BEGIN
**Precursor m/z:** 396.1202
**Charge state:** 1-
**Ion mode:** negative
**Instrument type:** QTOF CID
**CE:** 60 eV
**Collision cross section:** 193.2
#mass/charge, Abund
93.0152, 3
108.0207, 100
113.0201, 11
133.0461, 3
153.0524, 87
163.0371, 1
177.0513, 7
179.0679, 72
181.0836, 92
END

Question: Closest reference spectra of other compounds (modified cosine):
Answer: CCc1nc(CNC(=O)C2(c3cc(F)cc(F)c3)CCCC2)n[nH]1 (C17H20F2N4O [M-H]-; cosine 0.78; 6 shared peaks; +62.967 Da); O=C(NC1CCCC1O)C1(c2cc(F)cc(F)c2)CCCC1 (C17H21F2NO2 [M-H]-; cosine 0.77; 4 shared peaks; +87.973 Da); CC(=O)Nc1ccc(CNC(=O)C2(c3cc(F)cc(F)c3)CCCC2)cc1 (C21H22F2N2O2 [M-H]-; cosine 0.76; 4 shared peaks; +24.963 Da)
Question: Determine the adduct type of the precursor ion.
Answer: [M-H]-
Question: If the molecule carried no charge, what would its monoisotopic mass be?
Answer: 397.1272
Question: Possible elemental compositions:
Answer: C10H23ClF3N7O2S (+0.1 ppm), C18H21F2N3O3S (+0.8 ppm), C10H25F2N5O5S2 (+2.4 ppm), C13H24FN5O4S2 (+5.3 ppm), C19H20N5O3P (-7.3 ppm); 142 CHNOPSFCl formulas within 10 ppm
Question: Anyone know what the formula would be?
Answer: C18H21F2N3O3S
Question: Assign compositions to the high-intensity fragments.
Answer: 181.0836 C11H11F2-; 179.0679 C11H9F2-; 153.0524 C9H7F2-; 113.0201 C6H3F2-; 108.0207 C4H2N3O-
Question: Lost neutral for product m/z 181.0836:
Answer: C7H9N3O3S
Question: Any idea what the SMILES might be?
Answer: CS(=O)(=O)CCn1ccc(NC(=O)C2(c3cc(F)cc(F)c3)CCCC2)n1
